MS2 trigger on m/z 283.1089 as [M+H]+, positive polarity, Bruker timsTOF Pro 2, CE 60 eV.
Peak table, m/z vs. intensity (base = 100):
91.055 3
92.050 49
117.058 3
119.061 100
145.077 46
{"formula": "C16H14N2O3", "rdbe": "11", "smiles": "c1cc(C(=O)OCc2cn3cccc(C)c3n2)ccc1O"}
